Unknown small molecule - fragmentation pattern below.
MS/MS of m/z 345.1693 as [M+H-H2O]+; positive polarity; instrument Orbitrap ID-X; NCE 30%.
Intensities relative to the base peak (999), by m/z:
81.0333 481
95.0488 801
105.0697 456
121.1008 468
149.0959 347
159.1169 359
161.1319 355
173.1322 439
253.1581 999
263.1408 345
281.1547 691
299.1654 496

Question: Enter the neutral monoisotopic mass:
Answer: 362.1729
Question: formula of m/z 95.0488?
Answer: C6H7O+
Question: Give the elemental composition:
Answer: C20H26O6
Question: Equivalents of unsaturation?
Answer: 8
Question: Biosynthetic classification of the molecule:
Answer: Terpenoids > Diterpenoids > Colensane and Clerodane diterpenoids
Question: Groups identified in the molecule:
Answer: lactone; alcohol; furan
Question: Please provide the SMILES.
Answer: CC1CC(O)C23COC(O)C2CCCC3C12CC(c1ccoc1)OC2=O
Question: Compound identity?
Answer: Teukotschyn
